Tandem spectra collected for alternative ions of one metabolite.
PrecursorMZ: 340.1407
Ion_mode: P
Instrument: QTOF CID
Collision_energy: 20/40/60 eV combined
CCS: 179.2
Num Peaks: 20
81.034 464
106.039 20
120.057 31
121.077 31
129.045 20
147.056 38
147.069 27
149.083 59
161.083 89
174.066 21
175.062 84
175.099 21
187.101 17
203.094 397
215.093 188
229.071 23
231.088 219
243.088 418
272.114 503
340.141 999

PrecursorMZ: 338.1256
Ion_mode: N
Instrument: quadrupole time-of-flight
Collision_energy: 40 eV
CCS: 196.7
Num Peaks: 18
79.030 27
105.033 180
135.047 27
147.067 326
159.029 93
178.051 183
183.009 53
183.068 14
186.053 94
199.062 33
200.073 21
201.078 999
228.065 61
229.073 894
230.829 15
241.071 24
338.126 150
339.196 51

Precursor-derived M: 339.1334 from 340.1407 as [M+H]+, 339.1329 from 338.1256 as [M-H]-.
Top-ranked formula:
C17H17N5O3
For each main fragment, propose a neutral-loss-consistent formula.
from the [M-H]- precursor, 229.073 C11H9N4O2-; 201.078 C10H9N4O-; 178.051 C9H8NO3-; 147.067 C7H7N4-; 105.033 C7H5O-
Give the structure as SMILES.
C1(C(=O)Nc2cnc3[nH]nc(C)c3c2)CC(=O)N(Cc2ccco2)C1
Annotated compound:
1-[(furan-2-yl)methyl]-N-{3-methyl-1H-pyrazolo[3,4-b]pyridin-5-yl}-5-oxopyrrolidine-3-carboxamide
